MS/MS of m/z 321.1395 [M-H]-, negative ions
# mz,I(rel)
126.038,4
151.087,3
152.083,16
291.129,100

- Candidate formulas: C15H19F5N2 (-0.2 ppm), C23H18N2 (-0.7 ppm), C15H22N4O2S (+1.3 ppm), C14H24ClFN2O3 (+2.6 ppm), C14H24ClF5 (-5.9 ppm); 39 CHNOPSFCl formulas within 10 ppm
- Formula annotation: C15H22N4O2S
- Write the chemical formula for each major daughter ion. 291.129 C14H19N4OS-, 152.083 C7H10N3O-, 151.087 C8H11N2O-, 126.038 C6H8NS-
- Report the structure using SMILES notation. COCc1nc(C)cc(NC(CO)c2csc(C(C)C)n2)n1
- Compound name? 2-{[2-(methoxymethyl)-6-methylpyrimidin-4-yl]amino}-2-[2-(propan-2-yl)-1,3-thiazol-4-yl]ethan-1-ol
- MS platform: Bruker timsTOF Pro 2
- CE: 20/40/60 eV combined
- Collision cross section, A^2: 182.5
